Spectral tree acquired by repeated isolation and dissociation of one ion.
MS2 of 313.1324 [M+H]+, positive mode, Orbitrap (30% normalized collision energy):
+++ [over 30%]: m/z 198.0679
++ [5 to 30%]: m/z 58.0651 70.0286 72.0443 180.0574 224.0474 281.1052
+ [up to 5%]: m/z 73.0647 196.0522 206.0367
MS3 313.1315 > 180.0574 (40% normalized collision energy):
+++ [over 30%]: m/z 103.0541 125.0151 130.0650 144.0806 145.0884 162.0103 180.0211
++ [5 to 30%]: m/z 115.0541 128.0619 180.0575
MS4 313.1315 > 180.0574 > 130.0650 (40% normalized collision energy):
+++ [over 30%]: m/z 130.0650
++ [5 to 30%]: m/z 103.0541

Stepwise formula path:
C15H22ClN2O3+ -(C5H11NO3)-> C10H11ClN+ -(CH3Cl)-> C9H8N+
1. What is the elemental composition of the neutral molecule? C15H21ClN2O3
2. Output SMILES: COCC(C)NC(=O)N1CCOC(c2ccc(Cl)cc2)C1
